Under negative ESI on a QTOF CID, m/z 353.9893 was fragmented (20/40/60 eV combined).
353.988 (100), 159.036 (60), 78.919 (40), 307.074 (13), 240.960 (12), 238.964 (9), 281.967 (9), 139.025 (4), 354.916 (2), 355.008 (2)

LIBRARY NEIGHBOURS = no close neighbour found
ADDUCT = [M-H]-
FORMULA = C13H11BrFN3O3
PRECURSOR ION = C13H10BrFN3O3-
FRAGMENTS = 238.964 C9H5BrFN2-, 159.036 C9H4FN2-, 78.919 Br-
DIAGNOSTIC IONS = 78.919 = bromide
RDBE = 9
SMILES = O=C(O)CCNC(=O)c1nn(-c2ccc(F)cc2)cc1Br
